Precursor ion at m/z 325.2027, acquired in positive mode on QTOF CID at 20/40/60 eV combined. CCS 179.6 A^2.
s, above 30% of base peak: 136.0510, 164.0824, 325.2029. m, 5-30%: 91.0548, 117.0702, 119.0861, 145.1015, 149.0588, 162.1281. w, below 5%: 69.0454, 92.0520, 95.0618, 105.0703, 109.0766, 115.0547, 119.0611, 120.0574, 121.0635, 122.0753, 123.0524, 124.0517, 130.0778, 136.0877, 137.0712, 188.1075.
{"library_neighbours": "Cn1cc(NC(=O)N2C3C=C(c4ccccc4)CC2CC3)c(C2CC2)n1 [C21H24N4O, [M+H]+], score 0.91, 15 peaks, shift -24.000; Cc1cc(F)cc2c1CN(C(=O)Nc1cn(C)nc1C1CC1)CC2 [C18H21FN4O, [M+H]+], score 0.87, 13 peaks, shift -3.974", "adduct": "[M+H]+", "formula": "C19H24N4O", "fragments": "164.0824 C8H10N3O+, 162.1281 C11H16N+, 149.0588 C7H7N3O+, 145.1015 C11H13+, 136.0510 C6H6N3O+, 119.0861 C9H11+, 117.0702 C9H9+, 91.0548 C7H7+", "diagnostic_ions": "91.0548 = benzyl/tropylium", "smiles": "Cn1cc(NC(=O)N2CCCc3ccccc3CC2)c(C2CC2)n1"}
